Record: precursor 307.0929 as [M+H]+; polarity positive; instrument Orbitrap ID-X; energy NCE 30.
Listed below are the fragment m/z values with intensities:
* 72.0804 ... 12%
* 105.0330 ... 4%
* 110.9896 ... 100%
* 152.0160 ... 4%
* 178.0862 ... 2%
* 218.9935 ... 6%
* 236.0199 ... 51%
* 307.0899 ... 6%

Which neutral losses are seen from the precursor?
C4H9N (pyrrolidine) to 236.0199
So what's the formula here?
C15H18N2OS2
In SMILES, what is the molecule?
O=C(NCC(c1ccsc1)N1CCCC1)c1cccs1
